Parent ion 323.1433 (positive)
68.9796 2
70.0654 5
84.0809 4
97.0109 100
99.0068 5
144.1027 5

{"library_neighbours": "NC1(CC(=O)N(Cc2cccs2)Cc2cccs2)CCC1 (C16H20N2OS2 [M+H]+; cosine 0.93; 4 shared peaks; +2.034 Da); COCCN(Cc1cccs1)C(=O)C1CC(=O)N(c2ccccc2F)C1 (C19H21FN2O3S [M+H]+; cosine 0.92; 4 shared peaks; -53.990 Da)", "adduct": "[M+H]+", "neutral_mass": "322.1351", "formula": "C16H22N2O3S", "precursor_ion": "C16H23N2O3S+", "fragments": "144.1027 C7H14NO2+, 97.0109 C5H5S+, 70.0654 C4H8N+", "rdbe": "7", "groups": "alcohol; tertiary amine; pyrrolidine; thiophene", "smiles": "Cc1cc(C2CCCN2CC(O)COCc2cccs2)on1", "instrument": "Bruker timsTOF Pro 2", "collision_energy": "60 eV", "ccs": "168.6"}
